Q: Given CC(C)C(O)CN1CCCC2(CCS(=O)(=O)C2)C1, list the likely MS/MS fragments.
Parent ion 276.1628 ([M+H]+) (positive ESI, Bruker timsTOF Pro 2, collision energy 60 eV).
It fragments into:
**big peaks [over 30%]** 77.0401	79.0551	80.0507	91.0550	94.0657	96.0817	108.0811	110.0972	122.0971	124.1125	136.1128	166.1592
CCS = 163.5
